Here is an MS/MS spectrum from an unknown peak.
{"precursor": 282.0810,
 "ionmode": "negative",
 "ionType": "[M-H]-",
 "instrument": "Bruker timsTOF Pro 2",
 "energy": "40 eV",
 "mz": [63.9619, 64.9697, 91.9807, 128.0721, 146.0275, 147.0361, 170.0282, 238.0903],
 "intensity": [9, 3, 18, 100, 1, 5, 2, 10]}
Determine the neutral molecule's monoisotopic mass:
283.0878
Best-matching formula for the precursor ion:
C13H16NO4S-
Write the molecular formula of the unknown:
C13H17NO4S
Which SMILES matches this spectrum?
O=C(O)C1CCCN(S(=O)(=O)Cc2ccccc2)C1
